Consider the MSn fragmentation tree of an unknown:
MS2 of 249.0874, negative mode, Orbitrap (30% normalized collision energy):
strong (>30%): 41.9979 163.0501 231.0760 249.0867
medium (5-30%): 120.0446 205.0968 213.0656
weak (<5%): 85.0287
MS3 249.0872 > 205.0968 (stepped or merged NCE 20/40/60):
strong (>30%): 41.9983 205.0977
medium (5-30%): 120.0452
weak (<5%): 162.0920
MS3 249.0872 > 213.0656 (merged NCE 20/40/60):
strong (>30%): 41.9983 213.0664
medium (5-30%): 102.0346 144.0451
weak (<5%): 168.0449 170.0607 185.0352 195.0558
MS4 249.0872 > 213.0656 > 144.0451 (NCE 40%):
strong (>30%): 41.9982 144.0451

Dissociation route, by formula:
C12H13N2O4- -(CO2)-> C11H13N2O2-
C12H13N2O4- -(H4O2)-> C12H9N2O2- -(C3H3NO)-> C9H6NO-
{"adduct": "[M-H]-", "formula": "C12H14N2O4", "smiles": "NC(=O)c1cccc(C(=O)NCCCC(=O)O)c1"}
